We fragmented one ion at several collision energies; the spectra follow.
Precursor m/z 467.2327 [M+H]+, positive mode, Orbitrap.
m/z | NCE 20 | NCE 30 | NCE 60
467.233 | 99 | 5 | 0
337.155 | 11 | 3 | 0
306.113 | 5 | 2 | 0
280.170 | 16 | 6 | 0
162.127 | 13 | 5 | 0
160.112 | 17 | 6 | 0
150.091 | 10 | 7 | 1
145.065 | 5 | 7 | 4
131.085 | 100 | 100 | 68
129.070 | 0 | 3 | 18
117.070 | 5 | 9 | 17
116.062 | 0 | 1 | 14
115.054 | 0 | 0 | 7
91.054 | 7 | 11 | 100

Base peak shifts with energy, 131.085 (C10H11+) first, then 91.054 (C7H7+) at the top of the ramp.
{"formula": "C30H30N2O3", "smiles": "CN(C(=O)C1C2C3C=CC(C4C(=O)N(Cc5ccccc5)C(=O)C34)C12)C1CC(c2ccccc2)C1"}
